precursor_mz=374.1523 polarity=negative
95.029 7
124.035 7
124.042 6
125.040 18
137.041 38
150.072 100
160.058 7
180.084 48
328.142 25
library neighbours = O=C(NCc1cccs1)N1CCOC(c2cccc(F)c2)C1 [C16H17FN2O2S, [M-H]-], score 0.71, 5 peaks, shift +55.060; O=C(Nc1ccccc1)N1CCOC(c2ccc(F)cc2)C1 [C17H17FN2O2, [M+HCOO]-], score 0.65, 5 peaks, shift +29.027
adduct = [M+HCOO]-
neutral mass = 329.1540
formula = C18H20FN3O2
fragments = 180.084 C10H11FNO-; 160.058 C10H7FN-; 150.072 C9H9FN-; 137.041 C8H6FO-; 95.029 C6H4F-
smiles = c1nc(C)ccc1CNC(=O)N1CCOC(c2cccc(F)c2)C1
instrument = Bruker timsTOF Pro 2
collision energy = 40 eV
ccs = 192.1
